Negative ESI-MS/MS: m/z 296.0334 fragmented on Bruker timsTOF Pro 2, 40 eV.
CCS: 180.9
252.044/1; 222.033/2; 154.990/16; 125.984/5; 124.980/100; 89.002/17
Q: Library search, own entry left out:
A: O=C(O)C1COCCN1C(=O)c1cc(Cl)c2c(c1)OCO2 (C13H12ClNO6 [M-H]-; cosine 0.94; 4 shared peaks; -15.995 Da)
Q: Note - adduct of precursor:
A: [M-H]-
Q: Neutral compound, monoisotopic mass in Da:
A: 297.0404
Q: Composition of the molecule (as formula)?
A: C13H12ClNO5
Q: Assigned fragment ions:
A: 154.990 C7H4ClO2-; 124.980 C6H2ClO-; 89.002 C6HO-
Q: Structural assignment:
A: O=C(O)C1CCN(C(=O)c2cc(Cl)c3c(c2)OCO3)C1
Q: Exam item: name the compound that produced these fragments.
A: 1-(7-chloro-1,3-dioxaindane-5-carbonyl)pyrrolidine-3-carboxylic acid
